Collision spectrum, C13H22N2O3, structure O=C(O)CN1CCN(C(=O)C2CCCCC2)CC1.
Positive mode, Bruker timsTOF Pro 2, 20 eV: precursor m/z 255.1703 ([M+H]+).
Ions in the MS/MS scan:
strong (>30%): 145.098
medium (5-30%): 255.171 99.092 83.086
weak (<5%): 111.081
